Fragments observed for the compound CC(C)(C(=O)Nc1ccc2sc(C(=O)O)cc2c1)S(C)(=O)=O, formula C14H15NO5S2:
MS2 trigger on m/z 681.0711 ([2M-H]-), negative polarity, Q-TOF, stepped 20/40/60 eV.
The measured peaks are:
data = [(121.033,3),(174.001,8),(216.049,7),(296.042,100)]
Ion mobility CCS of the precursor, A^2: 251.5
